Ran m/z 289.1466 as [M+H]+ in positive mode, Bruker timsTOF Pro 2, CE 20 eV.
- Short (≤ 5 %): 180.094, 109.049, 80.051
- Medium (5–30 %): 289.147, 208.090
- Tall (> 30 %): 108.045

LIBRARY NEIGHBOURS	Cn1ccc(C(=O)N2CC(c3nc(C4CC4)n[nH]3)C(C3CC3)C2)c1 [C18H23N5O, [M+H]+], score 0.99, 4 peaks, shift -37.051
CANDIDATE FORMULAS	C15H17FN4O (+2.4 ppm), C9H19F3N4O3 (-5.6 ppm), C16H26Cl2 (-6.4 ppm), C14H21FO5 (+7.0 ppm); 23 CHNOPSFCl formulas within 10 ppm
FORMULA	C15H17FN4O
FRAGMENTS	208.090 C10H11FN3O+, 108.045 C6H6NO+
SMILES	Cn1cccc1C(=O)N1CCN(c2ccc(F)cn2)CC1
